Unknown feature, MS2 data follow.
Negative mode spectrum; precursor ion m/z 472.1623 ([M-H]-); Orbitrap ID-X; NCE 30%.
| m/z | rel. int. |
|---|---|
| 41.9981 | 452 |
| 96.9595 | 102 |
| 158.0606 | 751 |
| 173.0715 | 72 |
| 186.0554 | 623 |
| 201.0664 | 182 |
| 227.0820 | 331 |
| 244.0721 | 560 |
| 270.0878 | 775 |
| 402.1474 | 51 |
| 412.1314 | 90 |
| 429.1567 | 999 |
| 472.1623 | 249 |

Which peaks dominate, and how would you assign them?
429.1567 C24H21N4O4-; 270.0878 C14H12N3O3-; 244.0721 C12H10N3O3-; 227.0820 C13H11N2O2-; 201.0664 C11H9N2O2-; 186.0554 C11H8NO2-; 158.0606 C10H8NO-; 41.9981 CNO-
Do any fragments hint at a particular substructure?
41.9981 = cyanate
Formula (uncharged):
C25H23N5O5
Structure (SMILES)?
o1c(C)cc(-c2cc(C(=O)NCc3cccc(C4(C)NC(=O)NC4=O)c3)c3c(C)noc3n2)c1C
